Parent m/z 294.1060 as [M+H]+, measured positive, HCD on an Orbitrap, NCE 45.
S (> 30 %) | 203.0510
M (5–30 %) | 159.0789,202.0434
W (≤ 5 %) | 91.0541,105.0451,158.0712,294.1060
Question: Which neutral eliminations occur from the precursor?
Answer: C7H8 (toluene) to 202.0434
Question: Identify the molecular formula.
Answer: C17H15N3S
Question: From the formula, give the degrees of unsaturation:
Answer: 12
Question: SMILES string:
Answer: Cc1cc(SCc2ccccc2)nc(-c2cccnc2)n1
